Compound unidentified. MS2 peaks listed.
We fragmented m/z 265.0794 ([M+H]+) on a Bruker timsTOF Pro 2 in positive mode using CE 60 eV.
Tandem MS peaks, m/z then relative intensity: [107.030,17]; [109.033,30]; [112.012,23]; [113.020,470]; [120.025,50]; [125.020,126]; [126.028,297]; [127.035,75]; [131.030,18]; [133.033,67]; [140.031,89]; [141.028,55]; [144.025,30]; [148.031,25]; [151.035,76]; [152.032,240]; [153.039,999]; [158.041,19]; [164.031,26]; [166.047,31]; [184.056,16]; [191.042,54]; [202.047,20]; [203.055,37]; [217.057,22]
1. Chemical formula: C13H10F2N2O2
2. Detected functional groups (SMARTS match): carboxylic acid; benzene ring; pyrazole; aryl fluoride
3. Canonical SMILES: O=C(O)c1nn(-c2ccc(F)cc2F)c2c1CCC2
